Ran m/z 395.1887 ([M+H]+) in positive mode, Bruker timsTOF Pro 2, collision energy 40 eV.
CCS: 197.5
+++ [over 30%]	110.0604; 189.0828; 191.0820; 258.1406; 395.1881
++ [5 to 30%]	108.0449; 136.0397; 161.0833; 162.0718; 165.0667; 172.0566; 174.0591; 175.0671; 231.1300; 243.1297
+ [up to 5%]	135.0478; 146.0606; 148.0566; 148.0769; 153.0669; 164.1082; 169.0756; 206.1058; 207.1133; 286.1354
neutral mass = 394.1805
formula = C22H23FN4O2
fragments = 258.1406 C15H17FN3+; 191.0820 C10H11N2O2+; 189.0828 C11H10FN2+; 175.0671 C10H8FN2+; 172.0566 C11H7FN+; 136.0397 C7H6NO2+; 110.0604 C6H8NO+; 108.0449 C6H6NO+
groups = amide; benzene ring; pyridine; pyrazole; aryl fluoride
smiles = Cn1c(C(=O)N2Cc3cnn(-c4ccc(F)cc4)c3CC(C)(C)C2)cccc1=O
